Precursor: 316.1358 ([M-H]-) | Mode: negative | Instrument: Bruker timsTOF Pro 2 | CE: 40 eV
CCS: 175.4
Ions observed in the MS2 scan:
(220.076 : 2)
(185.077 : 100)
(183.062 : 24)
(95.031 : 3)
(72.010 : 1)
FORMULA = C18H20FNO3
FRAGMENTS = 185.077 C13H10F-; 183.062 C13H8F-
SMILES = CC(C)(O)C(O)C(=O)NC(c1ccccc1)c1ccc(F)cc1
NAME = N-[(4-fluorophenyl)(phenyl)methyl]-2,3-dihydroxy-3-methylbutanamide
